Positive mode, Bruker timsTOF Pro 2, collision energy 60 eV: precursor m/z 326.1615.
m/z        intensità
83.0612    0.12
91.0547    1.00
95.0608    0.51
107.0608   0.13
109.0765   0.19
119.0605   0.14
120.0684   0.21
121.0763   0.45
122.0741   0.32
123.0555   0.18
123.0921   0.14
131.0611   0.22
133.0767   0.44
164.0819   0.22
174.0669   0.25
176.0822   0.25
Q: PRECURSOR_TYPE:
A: [M+H]+
Q: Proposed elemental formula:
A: C17H19N5O2
Q: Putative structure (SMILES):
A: Cc1ccc(-c2noc(NC3CCOC3c3nccn3C)n2)cc1
